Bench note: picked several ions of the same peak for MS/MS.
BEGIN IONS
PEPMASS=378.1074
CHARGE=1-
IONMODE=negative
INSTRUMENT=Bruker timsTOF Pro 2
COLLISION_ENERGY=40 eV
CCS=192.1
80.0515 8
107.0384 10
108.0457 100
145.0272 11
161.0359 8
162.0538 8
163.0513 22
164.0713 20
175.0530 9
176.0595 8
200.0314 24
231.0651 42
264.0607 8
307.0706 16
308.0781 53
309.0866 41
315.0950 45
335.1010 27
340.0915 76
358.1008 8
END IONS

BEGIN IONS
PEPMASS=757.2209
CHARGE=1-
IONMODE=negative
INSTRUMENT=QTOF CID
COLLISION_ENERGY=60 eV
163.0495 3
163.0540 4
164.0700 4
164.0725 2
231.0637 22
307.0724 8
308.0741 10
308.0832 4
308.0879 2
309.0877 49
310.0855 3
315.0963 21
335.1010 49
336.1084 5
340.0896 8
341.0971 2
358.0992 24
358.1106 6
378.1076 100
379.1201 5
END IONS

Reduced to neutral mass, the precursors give 379.1147 from 378.1074 as [M-H]-; 379.1141 from 757.2209 as [2M-H]-.
FORMULA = C18H16F3N3O3
FRAGMENTS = from the [2M-H]- precursor, 378.1076 C18H15F3N3O3-; 335.1010 C17H14F3N2O2-
SMILES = c1(C)cc(C(=O)N2CCNC(=O)C2c2ccc(C(F)(F)F)cc2)cc(O)n1
